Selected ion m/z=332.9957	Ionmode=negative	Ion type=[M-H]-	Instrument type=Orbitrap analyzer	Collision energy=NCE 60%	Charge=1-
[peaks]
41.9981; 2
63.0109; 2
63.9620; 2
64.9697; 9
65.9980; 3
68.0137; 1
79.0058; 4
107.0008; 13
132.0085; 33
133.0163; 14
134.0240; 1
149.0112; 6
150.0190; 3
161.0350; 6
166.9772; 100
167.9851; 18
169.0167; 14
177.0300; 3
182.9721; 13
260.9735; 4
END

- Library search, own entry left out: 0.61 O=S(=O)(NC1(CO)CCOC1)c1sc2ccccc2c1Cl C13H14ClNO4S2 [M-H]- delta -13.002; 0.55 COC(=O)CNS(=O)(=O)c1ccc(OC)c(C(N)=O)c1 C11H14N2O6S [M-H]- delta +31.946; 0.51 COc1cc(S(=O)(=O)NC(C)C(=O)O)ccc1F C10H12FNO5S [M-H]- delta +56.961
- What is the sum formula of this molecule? C11H11ClN2O6S
- Precursor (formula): C11H10ClN2O6S-
- Identify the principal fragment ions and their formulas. 260.9735 C8H6ClN2O4S-; 167.9851 C7H3ClNO2-; 132.0085 C7H2NO2-; 64.9697 HO2S-
- Peaks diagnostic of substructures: 41.9981 = cyanate
- Please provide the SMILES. CN(CCC(=O)O)S(=O)(=O)c1cc2oc(=O)[nH]c2cc1Cl
